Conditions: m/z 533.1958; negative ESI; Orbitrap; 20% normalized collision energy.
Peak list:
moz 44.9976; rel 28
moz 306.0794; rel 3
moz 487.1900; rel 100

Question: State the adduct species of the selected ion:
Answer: [M+HCOO]-
Question: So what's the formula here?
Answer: C26H25FN6O3
Question: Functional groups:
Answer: amide, methoxy, benzene ring, pyrazole, aryl fluoride
Question: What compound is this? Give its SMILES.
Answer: COc1ccc(C(C)NC(=O)CCc2nnc3c4cc(-c5ccc(F)cc5)nn4ccn23)cc1OC
